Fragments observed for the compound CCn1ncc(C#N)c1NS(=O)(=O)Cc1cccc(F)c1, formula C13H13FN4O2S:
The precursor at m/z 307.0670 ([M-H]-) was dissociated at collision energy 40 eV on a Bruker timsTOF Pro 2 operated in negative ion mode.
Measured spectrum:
119.0366:100[C5H3N4-] 92.0262:33 134.0600:31 106.0291:10 107.0369:9[C4H3N4-] 90.0102:9[C4N3-] 91.0306:4[C5H3N2-] 133.0518:3[C6H5N4-] 91.0178:3
Collision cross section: 164.8
